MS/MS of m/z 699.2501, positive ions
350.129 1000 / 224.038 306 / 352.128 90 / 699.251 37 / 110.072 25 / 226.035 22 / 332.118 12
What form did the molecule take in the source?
[2M+H]+
Based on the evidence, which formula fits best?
C15H19N5O3S
Assigned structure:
CCn1cnnc1CNC(=O)c1cccc(N2CCCS2(=O)=O)c1
Instrument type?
Bruker timsTOF Pro 2
Collision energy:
20/40/60 eV combined
CCS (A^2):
247.3
